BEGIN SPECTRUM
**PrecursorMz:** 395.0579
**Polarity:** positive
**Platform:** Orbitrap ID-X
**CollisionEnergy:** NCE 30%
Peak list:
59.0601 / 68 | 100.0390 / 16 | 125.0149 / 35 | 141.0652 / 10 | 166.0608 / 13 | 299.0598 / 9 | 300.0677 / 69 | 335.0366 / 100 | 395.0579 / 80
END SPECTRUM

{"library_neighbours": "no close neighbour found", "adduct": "[M+H]+", "formula": "C16H15ClN4O4S", "groups": "ester, methoxy, benzene ring, imidazole, pyrimidine, aryl chloride", "smiles": "COC(=O)Cn1c(Sc2cccc(Cl)c2)nc2c(=O)n(C)c(=O)n(C)c21"}
